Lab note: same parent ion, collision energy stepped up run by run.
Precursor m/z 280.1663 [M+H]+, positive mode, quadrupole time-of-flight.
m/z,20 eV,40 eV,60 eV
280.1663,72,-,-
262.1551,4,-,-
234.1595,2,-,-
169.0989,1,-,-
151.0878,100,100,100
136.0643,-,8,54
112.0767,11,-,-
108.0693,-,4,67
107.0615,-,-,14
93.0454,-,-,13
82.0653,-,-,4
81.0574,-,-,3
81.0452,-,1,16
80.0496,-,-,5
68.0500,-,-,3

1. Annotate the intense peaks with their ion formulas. 151.0878 C8H11N2O+, 136.0643 C7H8N2O+, 112.0767 C6H10NO+, 108.0693 C6H8N2+, 107.0615 C6H7N2+, 93.0454 C5H5N2+, 81.0452 C4H5N2+
2. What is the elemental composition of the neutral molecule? C14H21N3O3
3. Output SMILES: C1CN(C(=O)c2cc(C(C)C)n(C)n2)CCC1C(=O)O
